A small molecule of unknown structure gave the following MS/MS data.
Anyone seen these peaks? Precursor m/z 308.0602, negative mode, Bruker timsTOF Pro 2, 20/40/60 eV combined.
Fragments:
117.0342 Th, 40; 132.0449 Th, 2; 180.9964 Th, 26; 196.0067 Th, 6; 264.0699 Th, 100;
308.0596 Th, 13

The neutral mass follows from [M-H]- as 308.0602 + 1.0073 = 309.0675 Da.
Mass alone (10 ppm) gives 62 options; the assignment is C14H15NO5S, error +1.2 ppm, RDBE 8.
Breaking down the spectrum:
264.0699 C13H14NO3S-, loss of carbon dioxide (CO2)
196.0067 C8H6NO3S-, loss of C6H8O2
180.9964 C8H5O3S-, loss of C6H9NO2
117.0342 C8H5O-, loss of C6H9NO4S
Proposed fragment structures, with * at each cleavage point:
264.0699 *C1CN(S(=O)(=O)c2cccc3ccoc23)CC1C
196.0067 *N(*)S(=O)(=O)c1cccc2ccoc12
180.9964 *S(=O)(=O)c1cccc2ccoc12
117.0342 *c1cccc2ccoc12
Answer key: rac-(3R,4R)-1-(1-benzofuran-7-sulfonyl)-4-methylpyrrolidine-3-carboxylic acid (C14H15NO5S); SMILES CC1CN(S(=O)(=O)c2cccc3ccoc23)CC1C(=O)O
